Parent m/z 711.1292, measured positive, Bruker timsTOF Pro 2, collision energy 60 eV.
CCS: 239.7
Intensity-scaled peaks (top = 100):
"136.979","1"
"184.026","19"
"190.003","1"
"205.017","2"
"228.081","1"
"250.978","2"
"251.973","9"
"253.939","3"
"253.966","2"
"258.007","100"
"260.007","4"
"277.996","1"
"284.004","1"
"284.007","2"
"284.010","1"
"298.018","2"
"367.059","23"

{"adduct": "[2M+Na]+", "formula": "C14H12N6O3S", "precursor_ion": "C28H24N12NaO6S2+", "groups": "thioether, benzene ring", "smiles": "C=CCn1nnnc1SCc1nc(-c2ccc3c(c2)OCO3)no1"}
